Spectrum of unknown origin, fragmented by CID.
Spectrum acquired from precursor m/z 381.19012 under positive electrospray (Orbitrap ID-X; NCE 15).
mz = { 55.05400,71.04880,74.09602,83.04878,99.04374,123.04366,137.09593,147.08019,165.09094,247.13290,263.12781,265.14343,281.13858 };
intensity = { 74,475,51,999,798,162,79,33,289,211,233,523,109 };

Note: [M+H]+ assumed; M = 381.19012 - 1.0073 = 380.1828 Da.
We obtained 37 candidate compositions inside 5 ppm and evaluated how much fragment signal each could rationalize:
C14H29N4O6P +1.0 ppm, 99%
C20H28O7 -1.7 ppm, 99%
C13H25FN6O6 +2.3 ppm, 99%
C13H28N6O5S -3.5 ppm, 99%
C11H22F2N10O3 -4.2 ppm, 97%
Result: C20H28O7 (-1.7 ppm, RDBE 7). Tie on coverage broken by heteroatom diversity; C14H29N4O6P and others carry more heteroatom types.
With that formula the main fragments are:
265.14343 C15H21O4+, loss of C5H8O3
263.12781 C15H19O4+, loss of C5H10O3
247.13290 C15H19O3+, loss of C5H10O4
165.09094 C10H13O2+, loss of C10H16O5
99.04374 C5H7O2+, loss of C15H22O5
83.04878 C5H7O+, loss of C15H22O6
71.04880 C4H7O+, loss of C16H22O6
Annotated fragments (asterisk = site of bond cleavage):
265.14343 *C1C(=O)C(CO)=CC(OC(=O)C(C)=CC)C1C(C)C
263.12781 *C1C(=O)C(CO)=CC(OC(=O)C(C)=CC)C1C(C)C
247.13290 *CC1=CC(OC(=O)C(C)=CC)C(C(C)C)C(*)C1=O
165.09094 *C1C=C(CO)C(=O)C(*)C1C(C)C
Structure: CC=C(C)C(=O)OC1C=C(CO)C(=O)C(OC(=O)C(C)=CCO)C1C(C)C (C20H28O7).
NP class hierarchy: Terpenoids / Sesquiterpenoids
